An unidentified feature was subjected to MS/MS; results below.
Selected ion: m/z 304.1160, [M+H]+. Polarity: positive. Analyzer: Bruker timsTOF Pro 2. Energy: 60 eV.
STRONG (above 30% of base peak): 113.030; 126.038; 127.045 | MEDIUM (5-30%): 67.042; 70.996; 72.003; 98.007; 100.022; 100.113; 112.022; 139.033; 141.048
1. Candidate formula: C12H21N3O2S2
2. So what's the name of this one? N-[(2,4-dimethyl-1,3-thiazol-5-yl)methyl]-4-methylpiperidine-1-sulfonamide
3. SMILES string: C1(C)CCN(S(=O)(=O)NCc2sc(C)nc2C)CC1
